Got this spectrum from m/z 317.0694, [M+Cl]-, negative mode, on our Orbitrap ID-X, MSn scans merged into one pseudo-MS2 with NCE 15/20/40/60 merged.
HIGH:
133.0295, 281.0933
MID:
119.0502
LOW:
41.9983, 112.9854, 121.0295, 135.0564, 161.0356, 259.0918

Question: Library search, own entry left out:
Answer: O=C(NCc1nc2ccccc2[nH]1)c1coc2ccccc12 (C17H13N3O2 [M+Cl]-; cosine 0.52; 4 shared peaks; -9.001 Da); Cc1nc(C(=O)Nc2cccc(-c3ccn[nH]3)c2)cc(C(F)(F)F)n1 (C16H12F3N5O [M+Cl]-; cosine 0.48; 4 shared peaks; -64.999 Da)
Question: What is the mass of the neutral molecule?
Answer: 282.1004
Question: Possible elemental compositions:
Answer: C13H18ClF3O (+0.6 ppm), C8H15F5N2O3 (-1.0 ppm), C16H14N2O3 (-1.6 ppm), C9H20ClN4O2P (-4.4 ppm), C16H17ClF2 (+4.7 ppm); 17 CHNOPSFCl formulas within 5 ppm
Question: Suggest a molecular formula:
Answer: C16H14N2O3
Question: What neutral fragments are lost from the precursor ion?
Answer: ClH (hydrogen chloride) to 281.0933
Question: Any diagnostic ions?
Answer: 41.9983 = cyanate
Question: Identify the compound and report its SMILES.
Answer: NC(=O)c1cccc(NC(=O)C2COc3ccccc32)c1
